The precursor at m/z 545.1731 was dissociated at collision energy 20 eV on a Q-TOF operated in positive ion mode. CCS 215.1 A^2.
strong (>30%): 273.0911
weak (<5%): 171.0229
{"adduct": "[2M+H]+", "neutral_mass": "272.0831", "formula": "C11H16N2O4S", "precursor_ion": "C22H33N4O8S2+"}
